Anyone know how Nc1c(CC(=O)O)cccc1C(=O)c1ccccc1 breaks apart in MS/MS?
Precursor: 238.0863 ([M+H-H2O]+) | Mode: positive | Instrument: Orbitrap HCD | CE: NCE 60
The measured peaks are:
30-100% | 95.0490, 104.0492 [C7H6N+], 105.0333 [C7H5O+], 132.0444 [C8H6NO+], 150.0550 [C8H8NO2+], 167.0731 [C12H9N+], 195.0680 [C13H9NO+], 210.0918 [C14H12NO+]
5-30% | 77.0386 [C6H5+], 86.0034, 165.0700 [C13H9+], 209.0847 [C14H11NO+]
